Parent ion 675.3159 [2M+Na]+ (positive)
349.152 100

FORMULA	C19H22N2O3
FRAGMENTS	349.152 C19H22N2NaO3+
INSTRUMENT	Bruker timsTOF Pro 2
COLLISION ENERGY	20 eV
CCS	262.9
